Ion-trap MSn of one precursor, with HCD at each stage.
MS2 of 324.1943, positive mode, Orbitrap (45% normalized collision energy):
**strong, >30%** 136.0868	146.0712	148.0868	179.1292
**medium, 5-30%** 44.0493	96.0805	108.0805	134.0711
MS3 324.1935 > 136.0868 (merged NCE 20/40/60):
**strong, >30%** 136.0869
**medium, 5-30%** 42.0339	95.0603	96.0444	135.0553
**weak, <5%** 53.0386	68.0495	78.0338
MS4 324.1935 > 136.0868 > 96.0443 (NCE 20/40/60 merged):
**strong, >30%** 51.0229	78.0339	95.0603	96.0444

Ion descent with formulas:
C17H22N7+ -(C10H12N4)-> C7H10N3+
{"adduct": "[M+H]+", "formula": "C17H21N7", "smiles": "Cc1nc(C2CN(C)CC23CN(c2ccc(C#N)c(C)n2)C3)n[nH]1"}
